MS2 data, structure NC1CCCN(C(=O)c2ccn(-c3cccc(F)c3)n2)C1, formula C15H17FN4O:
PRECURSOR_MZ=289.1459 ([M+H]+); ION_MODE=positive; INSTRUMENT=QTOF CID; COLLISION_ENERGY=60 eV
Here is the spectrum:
-----
(134.041 : 100),
(189.047 : 74),
(160.044 : 63),
(107.030 : 39),
(141.045 : 20),
(114.035 : 17),
(95.030 : 14),
(133.033 : 8),
(84.082 : 5),
(75.024 : 4)
-----
